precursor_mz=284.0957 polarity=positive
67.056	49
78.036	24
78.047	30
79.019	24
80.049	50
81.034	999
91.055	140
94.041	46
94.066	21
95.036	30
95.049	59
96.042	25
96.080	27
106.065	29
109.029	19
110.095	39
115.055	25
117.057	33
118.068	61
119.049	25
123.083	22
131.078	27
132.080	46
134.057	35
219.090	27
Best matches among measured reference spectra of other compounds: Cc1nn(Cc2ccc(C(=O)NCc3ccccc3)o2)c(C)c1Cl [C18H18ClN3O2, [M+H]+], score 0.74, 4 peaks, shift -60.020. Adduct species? [M+H-CH3OH]+. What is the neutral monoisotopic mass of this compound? 315.1140. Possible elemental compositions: C13H19FN3O3P (-0.5 ppm), C9H20Cl2FN7 (+1.6 ppm), C14H21NO5S (+1.9 ppm); 42 CHNOPSFCl formulas within 10 ppm. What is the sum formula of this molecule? C14H21NO5S. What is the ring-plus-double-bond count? 5. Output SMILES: COCc1ccc(C(=O)N2CCC(C)(C)S(=O)(=O)CC2)o1. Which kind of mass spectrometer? Bruker timsTOF Pro 2. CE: 60 eV. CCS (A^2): 171.8.
